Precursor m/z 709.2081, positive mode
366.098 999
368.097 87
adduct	[2M+Na]+
neutral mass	343.1090
formula	C15H21NO6S
instrument	Bruker timsTOF Pro 2
collision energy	20 eV
ccs	262.8
